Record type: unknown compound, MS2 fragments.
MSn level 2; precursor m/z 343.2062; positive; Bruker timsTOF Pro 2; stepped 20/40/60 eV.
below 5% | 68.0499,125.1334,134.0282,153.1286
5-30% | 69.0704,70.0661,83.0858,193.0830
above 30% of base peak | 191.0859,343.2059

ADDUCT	[M+H]+
FORMULA	C17H30N2O3S
SMILES	CC1(C)CCCC(CC(=O)N2CCC(S(=O)(=O)NC3CC3)C2)C1
